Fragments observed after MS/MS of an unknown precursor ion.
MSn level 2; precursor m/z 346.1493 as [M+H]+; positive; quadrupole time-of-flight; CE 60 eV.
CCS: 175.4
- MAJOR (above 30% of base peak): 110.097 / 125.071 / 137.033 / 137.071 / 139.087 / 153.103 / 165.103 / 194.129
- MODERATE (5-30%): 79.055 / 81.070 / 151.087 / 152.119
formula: C14H18F3N5O2
smiles: Cc1nnc(C2CCCN(Cc3nc(CC(F)(F)F)no3)C2C)o1
